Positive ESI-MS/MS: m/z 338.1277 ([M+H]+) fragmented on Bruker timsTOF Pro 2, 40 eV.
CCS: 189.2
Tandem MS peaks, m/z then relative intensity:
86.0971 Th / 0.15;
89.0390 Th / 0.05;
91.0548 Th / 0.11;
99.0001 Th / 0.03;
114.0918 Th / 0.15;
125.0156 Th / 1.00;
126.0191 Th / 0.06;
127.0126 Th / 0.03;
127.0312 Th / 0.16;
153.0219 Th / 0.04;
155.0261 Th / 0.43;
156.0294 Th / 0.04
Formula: C16H20ClN3O3
Groups: methoxy, tertiary amine, benzene ring, morpholine, aryl chloride
Smiles: COc1ccc(Cl)cc1Cc1noc(C2CN(C)CC(C)O2)n1
